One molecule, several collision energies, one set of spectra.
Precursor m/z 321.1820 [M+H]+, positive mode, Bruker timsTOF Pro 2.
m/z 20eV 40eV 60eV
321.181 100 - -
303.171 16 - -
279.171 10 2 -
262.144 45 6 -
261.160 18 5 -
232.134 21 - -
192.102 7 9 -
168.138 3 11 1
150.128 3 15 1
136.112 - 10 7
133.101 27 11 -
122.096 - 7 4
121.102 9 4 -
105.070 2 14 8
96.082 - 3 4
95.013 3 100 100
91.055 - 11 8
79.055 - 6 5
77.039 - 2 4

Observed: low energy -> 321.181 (C17H25N2O4+) base peak; high energy -> 95.013 (C5H3O2+) base peak.
Major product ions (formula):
303.171 C17H23N2O3+, 279.171 C15H23N2O3+, 262.144 C15H20NO3+, 261.160 C15H21N2O2+, 232.134 C14H18NO2+, 168.138 C10H18NO+, 150.128 C10H16N+, 133.101 C10H13+
What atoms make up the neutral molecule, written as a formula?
C17H24N2O4
Structure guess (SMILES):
CC(=O)NC1CCOC(C2CCCCN2C(=O)c2ccco2)C1
Compound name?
N-{2-[1-(furan-2-carbonyl)piperidin-2-yl]oxan-4-yl}acetamide
